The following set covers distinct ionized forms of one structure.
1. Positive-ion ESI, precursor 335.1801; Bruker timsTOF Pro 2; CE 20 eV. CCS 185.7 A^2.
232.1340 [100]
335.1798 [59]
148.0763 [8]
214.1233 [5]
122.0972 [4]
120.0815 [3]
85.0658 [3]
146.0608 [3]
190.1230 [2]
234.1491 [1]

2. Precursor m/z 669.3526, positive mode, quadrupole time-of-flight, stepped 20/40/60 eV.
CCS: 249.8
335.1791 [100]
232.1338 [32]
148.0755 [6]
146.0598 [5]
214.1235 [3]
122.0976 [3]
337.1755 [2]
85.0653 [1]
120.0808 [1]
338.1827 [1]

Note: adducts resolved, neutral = 334.1728 from 335.1801 as [M+H]+; 334.1727 from 669.3526 as [2M+H]+.
Formula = C18H26N2O2S
Fragments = from the [M+H]+ precursor, 232.1340 C14H18NO2+, 214.1233 C14H16NO+, 148.0763 C9H10NO+, 122.0972 C8H12N+
Smiles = Cc1ccc(CN2CCSCC2)cc1NC(=O)CC1CCCO1
